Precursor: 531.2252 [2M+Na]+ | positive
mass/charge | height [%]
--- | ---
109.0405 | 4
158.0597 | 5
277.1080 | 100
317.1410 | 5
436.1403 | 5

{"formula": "C14H14N4O", "name": "6-{[(4,6-dimethyl-2-oxo-1,2-dihydropyridin-3-yl)methyl]amino}pyridine-3-carbonitrile", "smiles": "Cc1cc(C)c(CNc2ccc(C#N)cn2)c(=O)[nH]1", "instrument": "Bruker timsTOF Pro 2", "collision_energy": "stepped 20/40/60 eV", "ccs": "219.6"}
